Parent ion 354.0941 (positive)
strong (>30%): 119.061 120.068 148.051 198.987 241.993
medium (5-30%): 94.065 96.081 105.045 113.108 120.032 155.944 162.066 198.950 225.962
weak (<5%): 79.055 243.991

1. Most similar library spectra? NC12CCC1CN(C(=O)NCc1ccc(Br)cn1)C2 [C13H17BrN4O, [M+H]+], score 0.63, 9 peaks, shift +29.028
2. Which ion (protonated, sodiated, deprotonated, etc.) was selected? [M+H]+
3. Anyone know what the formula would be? C14H20BrN5O
4. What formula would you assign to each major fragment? 241.993 C8H9BrN3O+, 198.987 C7H8BrN2+, 120.068 C7H8N2+, 119.061 C7H7N2+, 113.108 C6H13N2+, 105.045 C6H5N2+, 96.081 C6H10N+, 94.065 C6H8N+
5. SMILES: CN(C)c1cc(NC(=O)N2CC3CCC2CN3)ncc1Br
6. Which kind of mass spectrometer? Bruker timsTOF Pro 2
7. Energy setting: 60 eV
8. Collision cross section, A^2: 179.0
